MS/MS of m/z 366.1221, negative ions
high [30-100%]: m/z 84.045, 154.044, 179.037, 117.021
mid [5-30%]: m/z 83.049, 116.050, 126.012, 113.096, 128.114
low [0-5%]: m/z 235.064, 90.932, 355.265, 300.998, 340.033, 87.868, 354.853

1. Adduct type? [M+HCOO]-
2. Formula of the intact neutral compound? C16H20ClN3O2
3. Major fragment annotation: 179.037 C9H8ClN2-, 154.044 C8H9ClN-, 84.045 C4H6NO-
4. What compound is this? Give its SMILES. CCNc1ccc(Cl)cc1C(=O)N1CC(NC(=O)C2CC2)C1
5. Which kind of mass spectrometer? Bruker timsTOF Pro 2
6. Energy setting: 60 eV
7. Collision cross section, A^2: 188.3
